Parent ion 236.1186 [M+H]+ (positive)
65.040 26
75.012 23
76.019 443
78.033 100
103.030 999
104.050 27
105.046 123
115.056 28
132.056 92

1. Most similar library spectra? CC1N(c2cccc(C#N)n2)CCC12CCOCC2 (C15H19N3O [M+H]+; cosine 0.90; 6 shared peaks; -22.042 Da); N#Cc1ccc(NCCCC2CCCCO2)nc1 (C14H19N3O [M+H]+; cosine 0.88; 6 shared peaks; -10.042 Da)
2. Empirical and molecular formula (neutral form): C15H13N3
3. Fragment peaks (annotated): 105.046 C6H5N2+, 103.030 C6H3N2+, 76.019 C5H2N+
4. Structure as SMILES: N#Cc1ccc(N2CCC2c2ccccc2)nc1
5. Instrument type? Bruker timsTOF Pro 2
6. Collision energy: 60 eV
7. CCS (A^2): 154.1
